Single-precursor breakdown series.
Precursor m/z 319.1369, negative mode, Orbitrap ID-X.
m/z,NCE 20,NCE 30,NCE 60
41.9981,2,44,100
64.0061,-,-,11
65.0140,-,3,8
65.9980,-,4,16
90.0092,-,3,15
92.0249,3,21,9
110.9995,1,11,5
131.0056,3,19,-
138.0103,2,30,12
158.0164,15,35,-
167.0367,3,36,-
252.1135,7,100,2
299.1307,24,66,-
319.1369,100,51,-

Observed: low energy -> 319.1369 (C16H17F2N4O-) base peak; high energy -> 41.9981 (CNO-) base peak.
Adduct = [M-H]-
Formula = C16H18F2N4O
Smiles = Cc1ccccc1CC1CN(C(=O)Nc2cnn(C(F)F)c2)C1
